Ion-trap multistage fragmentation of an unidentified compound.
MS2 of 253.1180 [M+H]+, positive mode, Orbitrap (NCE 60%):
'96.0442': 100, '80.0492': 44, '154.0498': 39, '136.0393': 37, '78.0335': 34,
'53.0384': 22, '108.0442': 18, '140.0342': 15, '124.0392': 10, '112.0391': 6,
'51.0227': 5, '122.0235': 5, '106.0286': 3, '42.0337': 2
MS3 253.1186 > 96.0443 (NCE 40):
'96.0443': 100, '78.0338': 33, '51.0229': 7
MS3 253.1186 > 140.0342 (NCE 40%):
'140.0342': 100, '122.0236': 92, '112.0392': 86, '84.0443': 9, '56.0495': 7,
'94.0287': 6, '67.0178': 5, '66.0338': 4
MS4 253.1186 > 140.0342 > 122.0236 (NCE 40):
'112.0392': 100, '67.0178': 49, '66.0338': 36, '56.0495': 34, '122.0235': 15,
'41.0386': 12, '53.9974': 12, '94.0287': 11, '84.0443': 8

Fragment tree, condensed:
C12H17N2O4+ -(C7H11NO3)-> C5H6NO+
Formula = C12H16N2O4
Smiles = CCCN(CC(=O)O)C(=O)c1cccnc1OC
